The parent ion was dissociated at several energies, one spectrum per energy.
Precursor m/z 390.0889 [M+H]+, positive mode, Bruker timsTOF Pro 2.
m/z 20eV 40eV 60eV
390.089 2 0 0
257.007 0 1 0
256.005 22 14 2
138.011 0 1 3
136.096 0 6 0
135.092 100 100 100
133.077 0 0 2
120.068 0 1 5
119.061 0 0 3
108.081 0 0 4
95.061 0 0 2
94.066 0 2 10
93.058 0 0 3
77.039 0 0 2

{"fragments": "256.005 C10H8Cl2N3O+; 135.092 C8H11N2+", "formula": "C18H17Cl2N5O", "smiles": "Cn1ncc2c1CCCC2Nc1cnn(-c2ccc(Cl)cc2)c(=O)c1Cl"}
